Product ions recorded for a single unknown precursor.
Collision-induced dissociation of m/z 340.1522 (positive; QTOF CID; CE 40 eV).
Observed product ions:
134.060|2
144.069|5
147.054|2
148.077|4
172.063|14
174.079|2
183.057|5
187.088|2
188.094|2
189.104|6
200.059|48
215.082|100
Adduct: [M+H]+
Precursor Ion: C16H18N7O2+
Formula: C16H17N7O2
Groups: amide, methoxy, benzene ring, pyrazole
Smiles: n1n[nH]c(C2(NC(=O)c3cnn(-c4ccccc4OC)c3C)CC2)n1
Name: 1-(2-methoxyphenyl)-5-methyl-N-[1-(1H-1,2,3,4-tetrazol-5-yl)cyclopropyl]-1H-pyrazole-4-carboxamide
